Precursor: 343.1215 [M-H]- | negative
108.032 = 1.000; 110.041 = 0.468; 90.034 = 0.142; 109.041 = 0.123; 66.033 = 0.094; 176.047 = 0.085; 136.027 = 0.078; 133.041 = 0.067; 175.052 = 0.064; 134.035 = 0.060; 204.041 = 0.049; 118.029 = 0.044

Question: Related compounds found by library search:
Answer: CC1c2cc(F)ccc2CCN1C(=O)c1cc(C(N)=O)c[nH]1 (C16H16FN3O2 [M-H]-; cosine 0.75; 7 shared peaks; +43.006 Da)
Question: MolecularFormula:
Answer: C17H17FN4O3
Question: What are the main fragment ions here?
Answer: 110.041 C6H5FN-, 109.041 C5H5N2O-, 108.032 C5H4N2O-, 90.034 C6H4N-, 66.033 C4H4N-
Question: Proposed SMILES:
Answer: c1(F)ccccc1N1CCC(N(C)C(=O)c2cc(C(N)=O)c[nH]2)C1=O
Question: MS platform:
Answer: Bruker timsTOF Pro 2
Question: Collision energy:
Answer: 60 eV
Question: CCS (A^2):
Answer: 199.9
